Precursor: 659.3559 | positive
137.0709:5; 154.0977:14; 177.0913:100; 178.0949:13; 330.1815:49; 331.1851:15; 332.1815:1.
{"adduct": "[2M+H]+", "formula": "C18H23N3O3", "fragments": "330.1815 C18H24N3O3+, 177.0913 C11H13O2+, 154.0977 C7H12N3O+, 137.0709 C7H9N2O+", "smiles": "Cc1nn(C)c(C)c1C(=O)NC(C)c1ccc2c(c1)OCCCO2", "instrument": "Bruker timsTOF Pro 2", "collision_energy": "40 eV", "ccs": "257.6"}
